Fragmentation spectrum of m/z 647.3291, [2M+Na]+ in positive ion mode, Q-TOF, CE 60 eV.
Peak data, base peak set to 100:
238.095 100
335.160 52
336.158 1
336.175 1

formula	C16H20N6O
precursor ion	C32H40N12NaO2+
fragments	335.160 C16H20N6NaO+; 238.095 C12H13N3NaO+
rdbe	10
smiles	n1cn(C)c(CC2(O)CCCN(c3nccc(C)c3C#N)C2)n1
name	2-{3-hydroxy-3-[(4-methyl-4H-1,2,4-triazol-3-yl)methyl]piperidin-1-yl}-4-methylpyridine-3-carbonitrile
